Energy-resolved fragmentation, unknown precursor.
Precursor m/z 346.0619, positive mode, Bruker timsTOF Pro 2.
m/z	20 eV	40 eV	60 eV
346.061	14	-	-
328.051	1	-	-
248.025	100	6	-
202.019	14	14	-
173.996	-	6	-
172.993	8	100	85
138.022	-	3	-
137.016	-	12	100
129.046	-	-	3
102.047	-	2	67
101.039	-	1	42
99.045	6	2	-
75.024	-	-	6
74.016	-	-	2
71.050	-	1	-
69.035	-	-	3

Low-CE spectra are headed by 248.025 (C10H12Cl2NO2+); high-CE spectra are headed by 137.016 (C8H6Cl+).
- Ionized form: [M+H]+
- Base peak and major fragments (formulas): 248.025 C10H12Cl2NO2+; 202.019 C9H10Cl2N+; 172.993 C8H7Cl2+; 137.016 C8H6Cl+; 102.047 C8H6+; 101.039 C8H5+
- What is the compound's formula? C15H17Cl2NO4
- Compound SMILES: O=C(O)CN(CCc1ccc(Cl)cc1Cl)C(=O)C1CCOC1
